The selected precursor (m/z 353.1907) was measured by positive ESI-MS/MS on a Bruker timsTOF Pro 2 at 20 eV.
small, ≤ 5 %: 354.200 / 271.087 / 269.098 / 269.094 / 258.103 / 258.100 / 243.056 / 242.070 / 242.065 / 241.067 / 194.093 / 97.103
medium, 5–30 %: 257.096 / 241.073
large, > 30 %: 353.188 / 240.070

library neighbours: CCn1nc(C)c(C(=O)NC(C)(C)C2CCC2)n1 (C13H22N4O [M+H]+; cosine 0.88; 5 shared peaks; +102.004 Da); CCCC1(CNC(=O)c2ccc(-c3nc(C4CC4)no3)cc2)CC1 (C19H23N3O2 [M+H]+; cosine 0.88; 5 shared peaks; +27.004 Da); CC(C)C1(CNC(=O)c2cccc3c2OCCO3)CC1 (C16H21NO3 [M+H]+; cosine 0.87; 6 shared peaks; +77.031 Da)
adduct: [M+H-H2O]+
formula: C18H30N2O4S
fragments: 257.096 C11H17N2O3S+, 240.070 C11H14NO3S+
smiles: CCC(C)(CNC(=O)c1cc(C)c(C)c(S(=O)(=O)N(C)C)c1)C(C)O
